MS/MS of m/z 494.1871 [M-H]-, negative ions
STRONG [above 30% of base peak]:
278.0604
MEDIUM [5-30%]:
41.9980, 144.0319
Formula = C25H29N5O4S
Smiles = O=C(NCCCN1CCCc2ccccc21)c1nnc(-c2ccc(S(=O)(=O)N3CCCC3)cc2)o1
Instrument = Orbitrap ID-X
Collision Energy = stepped or merged NCE 15/20/60
